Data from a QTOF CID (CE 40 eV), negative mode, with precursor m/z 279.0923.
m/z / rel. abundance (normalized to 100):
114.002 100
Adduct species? [M-H]-. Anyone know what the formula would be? C12H16N4O2S. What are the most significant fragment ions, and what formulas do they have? 114.002 C4H4NOS-. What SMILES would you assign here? Cc1cc(NC(=O)CCn2c(C)csc2=O)n(C)n1.
